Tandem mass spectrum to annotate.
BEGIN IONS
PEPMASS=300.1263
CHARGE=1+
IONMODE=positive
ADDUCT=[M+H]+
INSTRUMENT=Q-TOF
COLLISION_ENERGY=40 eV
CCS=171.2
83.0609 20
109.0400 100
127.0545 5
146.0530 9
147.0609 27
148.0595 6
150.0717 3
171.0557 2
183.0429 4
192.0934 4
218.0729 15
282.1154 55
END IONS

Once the [M+H]+ adduct is accounted for, M = 300.1263 - 1.0073 = 299.1190 Da.
Within 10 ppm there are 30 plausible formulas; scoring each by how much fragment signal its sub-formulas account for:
C12H15F2N5O2 -1.2 ppm, 59%
C7H16ClF2N9 +1.7 ppm, 67%
C15H14FN5O +2.6 ppm, 89%
C13H19FN3O2P -2.9 ppm, 59%
C12H18FN5OS -8.6 ppm, 61%
The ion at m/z 282.1154 discriminates the candidates: C15H14FN5O gives C15H13FN5+, while C7H16ClF2N9 offers no subformula.
Preferred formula C15H14FN5O -- +2.6 ppm, RDBE 11, strongest fragment support.
Taking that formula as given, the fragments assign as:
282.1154 C15H13FN5+, loss of water (H2O)
218.0729 C11H9FN3O+, loss of C4H6N2
192.0934 C10H11FN3+, loss of C5H4N2O
109.0400 C5H5N2O+, loss of C10H10FN3
83.0609 C4H7N2+, loss of C11H8FN3O
Which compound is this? N-[3-(2-fluoro-5-methylphenyl)-1H-pyrazol-5-yl]-1-methyl-1H-pyrazole-4-carboxamide, C15H14FN5O, SMILES Cc1ccc(F)c(-c2cc(NC(=O)c3cnn(C)c3)[nH]n2)c1.
